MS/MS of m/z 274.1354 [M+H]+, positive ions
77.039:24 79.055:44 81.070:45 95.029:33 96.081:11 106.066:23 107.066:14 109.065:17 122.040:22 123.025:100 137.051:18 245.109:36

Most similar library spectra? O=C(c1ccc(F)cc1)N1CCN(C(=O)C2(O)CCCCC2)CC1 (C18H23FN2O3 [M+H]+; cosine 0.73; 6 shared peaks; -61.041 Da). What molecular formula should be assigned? C15H16FN3O. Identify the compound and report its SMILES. Fc1cccc(-c2nnc(C3CC34CCNCC4)o2)c1. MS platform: Bruker timsTOF Pro 2. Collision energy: 40 eV. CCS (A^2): 168.8.
